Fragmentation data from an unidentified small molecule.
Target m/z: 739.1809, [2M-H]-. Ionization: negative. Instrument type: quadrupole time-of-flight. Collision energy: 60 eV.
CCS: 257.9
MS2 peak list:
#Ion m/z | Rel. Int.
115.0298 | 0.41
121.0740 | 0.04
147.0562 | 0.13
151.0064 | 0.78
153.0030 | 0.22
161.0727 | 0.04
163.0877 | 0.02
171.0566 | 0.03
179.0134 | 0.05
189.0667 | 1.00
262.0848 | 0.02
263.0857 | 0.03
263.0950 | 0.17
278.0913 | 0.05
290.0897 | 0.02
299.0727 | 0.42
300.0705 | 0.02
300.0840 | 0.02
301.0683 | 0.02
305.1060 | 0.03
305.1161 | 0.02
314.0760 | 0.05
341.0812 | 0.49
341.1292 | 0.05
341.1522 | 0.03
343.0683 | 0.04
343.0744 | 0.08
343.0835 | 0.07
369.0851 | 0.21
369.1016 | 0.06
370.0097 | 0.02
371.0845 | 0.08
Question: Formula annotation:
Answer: C17H15ClN6O2
Question: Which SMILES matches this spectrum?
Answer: CC(=O)Nc1cc(NC(=O)c2ccc(-n3cnnn3)cc2Cl)ccc1C
